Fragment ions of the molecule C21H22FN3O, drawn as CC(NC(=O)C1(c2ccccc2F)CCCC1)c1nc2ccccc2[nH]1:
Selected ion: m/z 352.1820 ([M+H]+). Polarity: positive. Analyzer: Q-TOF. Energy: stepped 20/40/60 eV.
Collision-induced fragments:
- high (>30%): 109.045 [C7H6F+]	145.076 [C9H9N2+]	163.092 [C11H12F+]	352.183 [C21H23FN3O+]
- mid (5-30%): 92.050 [C6H6N+]
- low (<5%): 83.029	119.061 [C7H7N2+]
